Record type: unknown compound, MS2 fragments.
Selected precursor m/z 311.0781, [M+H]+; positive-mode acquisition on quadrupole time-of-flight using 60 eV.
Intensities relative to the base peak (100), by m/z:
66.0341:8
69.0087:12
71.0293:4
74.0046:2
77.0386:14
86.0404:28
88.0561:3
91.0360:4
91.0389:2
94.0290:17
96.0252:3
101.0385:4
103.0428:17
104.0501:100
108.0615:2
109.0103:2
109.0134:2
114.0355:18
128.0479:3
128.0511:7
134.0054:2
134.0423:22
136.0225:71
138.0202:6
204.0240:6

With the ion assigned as [M+H]+, the free molecule has mass 311.0781 - 1.0073 = 310.0708.
Formula: C13H12F2N4OS, +2.7 ppm, RDBE 9 (one of 64 candidates at 10 ppm).
Candidate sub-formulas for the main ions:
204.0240 C9H6N3OS+, loss of C4H7F2N
114.0355 C5H5FNO+, loss of C8H8FN3S
94.0290 C5H4NO+, loss of C8H9F2N3S
91.0360 C4H5F2+, loss of C9H8N4OS
86.0404 C4H5FN+, loss of C9H8FN3OS
77.0386 C6H5+, loss of C7H8F2N4OS; phenyl
71.0293 C4H4F+, loss of C9H9FN4OS
69.0087 C2HN2O+, loss of C11H12F2N2S
66.0341 C4H4N+, loss of C9H9F2N3OS
Matched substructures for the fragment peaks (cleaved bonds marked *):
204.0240 *C(=O)Nc1nc(-c2ccccc2)ns1
91.0360 *CCC(F)(F)C*
77.0386 *c1ccccc1
The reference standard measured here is 3,3-difluoro-N-(3-phenyl-1,2,4-thiadiazol-5-yl)pyrrolidine-1-carboxamide, C13H12F2N4OS, O=C(Nc1nc(-c2ccccc2)ns1)N1CCC(F)(F)C1.
